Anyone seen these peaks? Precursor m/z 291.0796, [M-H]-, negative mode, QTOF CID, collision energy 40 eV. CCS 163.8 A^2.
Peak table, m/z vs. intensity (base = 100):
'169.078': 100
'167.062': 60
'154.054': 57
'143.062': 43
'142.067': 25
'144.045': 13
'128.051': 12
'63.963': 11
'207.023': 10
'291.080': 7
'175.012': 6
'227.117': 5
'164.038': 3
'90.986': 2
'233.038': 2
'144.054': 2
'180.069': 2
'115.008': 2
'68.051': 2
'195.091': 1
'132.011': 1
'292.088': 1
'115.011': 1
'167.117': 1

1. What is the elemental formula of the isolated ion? C14H15N2O3S-
2. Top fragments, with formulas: 207.023 C9H7N2O2S-, 128.051 C9H6N-, 63.963 O2S-
3. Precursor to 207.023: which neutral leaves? C5H8O
4. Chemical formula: C14H16N2O3S
5. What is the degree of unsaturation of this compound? 8
6. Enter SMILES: O=S(=O)(NC1CCOCC1)c1cccc2ncccc12
7. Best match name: N-(oxan-4-yl)quinoline-5-sulfonamide
